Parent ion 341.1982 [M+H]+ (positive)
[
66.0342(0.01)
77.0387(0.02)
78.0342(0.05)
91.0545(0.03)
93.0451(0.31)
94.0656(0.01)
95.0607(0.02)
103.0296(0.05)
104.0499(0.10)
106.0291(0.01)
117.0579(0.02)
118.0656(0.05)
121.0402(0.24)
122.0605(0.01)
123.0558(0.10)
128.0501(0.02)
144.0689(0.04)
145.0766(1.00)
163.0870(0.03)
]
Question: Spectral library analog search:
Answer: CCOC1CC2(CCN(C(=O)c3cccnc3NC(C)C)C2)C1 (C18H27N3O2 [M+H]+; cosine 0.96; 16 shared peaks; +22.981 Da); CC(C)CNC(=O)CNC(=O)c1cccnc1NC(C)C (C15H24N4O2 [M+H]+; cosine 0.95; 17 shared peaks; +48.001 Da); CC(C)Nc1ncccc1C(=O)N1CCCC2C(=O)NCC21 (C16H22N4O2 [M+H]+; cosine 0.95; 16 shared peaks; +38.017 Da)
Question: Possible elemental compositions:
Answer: C19H24N4O2 (+2.9 ppm), C9H22F2N10O2 (+4.1 ppm), C15H30ClFN2O3 (-5.8 ppm); 36 CHNOPSFCl formulas within 10 ppm
Question: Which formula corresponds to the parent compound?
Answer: C19H24N4O2
Question: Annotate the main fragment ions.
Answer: 145.0766 C9H9N2+; 123.0558 C6H7N2O+; 121.0402 C6H5N2O+; 104.0499 C7H6N+; 93.0451 C5H5N2+
Question: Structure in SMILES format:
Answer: C(C(=O)Nc1ccc(C)cc1)N(C)C(=O)c1cccnc1NC(C)C
Question: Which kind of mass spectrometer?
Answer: Bruker timsTOF Pro 2
Question: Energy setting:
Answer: 60 eV
Question: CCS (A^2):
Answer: 187.0
